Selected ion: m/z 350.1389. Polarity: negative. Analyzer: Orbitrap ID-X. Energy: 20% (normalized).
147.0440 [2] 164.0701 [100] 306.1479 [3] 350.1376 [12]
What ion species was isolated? [M-H]-
Candidate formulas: C15H22N5O3P (+0.4 ppm), C8H24Cl2FN9O (-0.9 ppm), C14H18FN7O3 (+1.9 ppm), C21H21NO4 (-2.5 ppm), C10H22F4N5O2P (+4.1 ppm); 30 CHNOPSFCl formulas within 5 ppm
Write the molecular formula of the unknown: C21H21NO4
Connectivity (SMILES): C(c1ccccc1)C(NC(=O)Cc1coc2cc(C)c(C)cc12)C(=O)O
